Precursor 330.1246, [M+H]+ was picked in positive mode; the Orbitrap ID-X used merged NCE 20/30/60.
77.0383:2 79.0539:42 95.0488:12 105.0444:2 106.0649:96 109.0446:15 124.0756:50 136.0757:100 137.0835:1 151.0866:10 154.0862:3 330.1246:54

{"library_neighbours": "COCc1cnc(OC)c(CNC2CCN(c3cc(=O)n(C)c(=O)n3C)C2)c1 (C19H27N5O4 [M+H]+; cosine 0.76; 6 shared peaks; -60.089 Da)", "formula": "C17H16FN3O3", "smiles": "COc1ccc(C)nc1Cn1c(Cc2ccc(F)cc2)noc1=O"}
